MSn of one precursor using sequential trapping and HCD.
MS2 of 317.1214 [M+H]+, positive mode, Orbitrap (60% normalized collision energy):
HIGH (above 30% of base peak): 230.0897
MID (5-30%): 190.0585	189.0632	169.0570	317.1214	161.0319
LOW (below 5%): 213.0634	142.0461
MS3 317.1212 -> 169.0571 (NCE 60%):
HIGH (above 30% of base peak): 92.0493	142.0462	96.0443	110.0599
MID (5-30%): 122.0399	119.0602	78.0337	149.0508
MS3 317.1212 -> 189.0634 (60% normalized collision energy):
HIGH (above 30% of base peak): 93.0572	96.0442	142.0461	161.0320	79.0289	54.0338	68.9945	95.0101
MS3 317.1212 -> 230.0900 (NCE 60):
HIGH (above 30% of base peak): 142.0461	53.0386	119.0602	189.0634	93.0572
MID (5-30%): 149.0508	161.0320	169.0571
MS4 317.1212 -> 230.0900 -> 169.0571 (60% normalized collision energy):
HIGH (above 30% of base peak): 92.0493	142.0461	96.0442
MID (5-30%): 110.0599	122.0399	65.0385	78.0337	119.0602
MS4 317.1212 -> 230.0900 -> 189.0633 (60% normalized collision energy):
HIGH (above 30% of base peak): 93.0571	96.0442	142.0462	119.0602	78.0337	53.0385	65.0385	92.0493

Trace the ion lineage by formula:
C13H16F3N4O2+ -(C5H9FN2O2)-> C8H7F2N2+
C13H16F3N4O2+ -(C5H8N2O2)-> C8H8F3N2+
C13H16F3N4O2+ -(C3H5NO2)-> C10H11F3N3+ -(C2H4FN)-> C8H7F2N2+
C13H16F3N4O2+ -(C3H5NO2)-> C10H11F3N3+ -(C2H3N)-> C8H8F3N2+
1. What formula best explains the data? C13H15F3N4O2
2. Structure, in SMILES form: n1c(N2CCC(N3CCOC3=O)C2)cc(C(F)(F)F)nc1C
